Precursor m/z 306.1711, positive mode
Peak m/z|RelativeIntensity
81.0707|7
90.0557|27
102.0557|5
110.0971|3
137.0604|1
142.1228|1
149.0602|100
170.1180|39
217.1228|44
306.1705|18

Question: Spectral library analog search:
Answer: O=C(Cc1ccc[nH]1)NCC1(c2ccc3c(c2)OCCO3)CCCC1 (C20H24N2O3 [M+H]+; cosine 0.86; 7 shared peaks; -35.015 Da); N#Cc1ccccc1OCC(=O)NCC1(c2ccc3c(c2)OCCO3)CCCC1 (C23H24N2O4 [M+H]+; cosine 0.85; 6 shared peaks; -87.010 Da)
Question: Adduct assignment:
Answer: [M+H]+
Question: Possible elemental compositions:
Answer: C10H20F5N5 (-0.2 ppm), C15H28FNS2 (-2.9 ppm), C17H23NO4 (+3.7 ppm), C14H27NO4S (-7.4 ppm), C8H22F3N7S (+9.4 ppm); 19 CHNOPSFCl formulas within 10 ppm
Question: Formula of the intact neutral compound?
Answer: C17H23NO4
Question: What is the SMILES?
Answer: COCC(=O)NCC1(c2ccc3c(c2)OCCO3)CCCC1
Question: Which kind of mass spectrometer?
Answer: Bruker timsTOF Pro 2
Question: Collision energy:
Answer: 20 eV
Question: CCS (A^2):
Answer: 171.7
